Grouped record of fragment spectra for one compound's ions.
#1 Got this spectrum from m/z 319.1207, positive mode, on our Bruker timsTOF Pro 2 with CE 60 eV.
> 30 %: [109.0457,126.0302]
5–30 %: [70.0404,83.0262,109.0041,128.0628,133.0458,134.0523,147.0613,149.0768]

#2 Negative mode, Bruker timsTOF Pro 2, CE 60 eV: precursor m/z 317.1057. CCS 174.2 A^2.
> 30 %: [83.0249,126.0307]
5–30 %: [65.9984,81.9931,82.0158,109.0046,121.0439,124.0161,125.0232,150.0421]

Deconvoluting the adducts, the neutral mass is 318.1134 from 319.1207 as [M+H]+; 318.1130 from 317.1057 as [M-H]-.
Suggest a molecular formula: C15H15FN4O3. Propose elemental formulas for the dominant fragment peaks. from the [M+H]+ precursor, 149.0768 C10H10F+; 134.0523 C9H7F+; 133.0458 C9H6F+; 126.0302 C4H4N3O2+; 109.0457 C7H6F+. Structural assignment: CC1c2cc(F)ccc2CCN1C(=O)c1[nH]c(=O)[nH]c(=O)c1N.
